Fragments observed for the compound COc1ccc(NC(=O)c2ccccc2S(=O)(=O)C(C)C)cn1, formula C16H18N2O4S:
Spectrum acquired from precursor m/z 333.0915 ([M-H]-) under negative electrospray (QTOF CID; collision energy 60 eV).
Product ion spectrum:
> 30 % | 108.033 [C5H4N2O-], 135.020 [C6H3N2O2-]
5–30 % | 63.964 [O2S-], 210.044 [C12H6N2O2-]
≤ 5 % | 77.041, 107.018 [C3H7O2S-], 141.001 [C6H5O2S-], 212.059 [C12H8N2O2-]
